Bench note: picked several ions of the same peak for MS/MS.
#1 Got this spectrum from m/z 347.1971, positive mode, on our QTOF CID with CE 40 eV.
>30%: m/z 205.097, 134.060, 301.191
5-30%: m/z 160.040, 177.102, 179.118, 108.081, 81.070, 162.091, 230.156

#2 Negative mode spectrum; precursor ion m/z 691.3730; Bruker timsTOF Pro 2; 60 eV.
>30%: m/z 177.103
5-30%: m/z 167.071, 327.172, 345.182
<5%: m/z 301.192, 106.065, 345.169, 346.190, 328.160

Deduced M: 346.1898 from 347.1971 as [M+H]+, 346.1901 from 691.3730 as [2M-H]-.
Formula: C19H26N2O4
Fragments: from the [2M-H]- precursor, 345.182 C19H25N2O4-; 327.172 C19H23N2O3-; 177.103 C10H13N2O-; 167.071 C9H11O3-
Smiles: CCNC(=O)c1ccc(NC(=O)CC2(C(=O)O)CCCCC2)c(C)c1
Name: 1-({[4-(ethylcarbamoyl)-2-methylphenyl]carbamoyl}methyl)cyclohexane-1-carboxylic acid
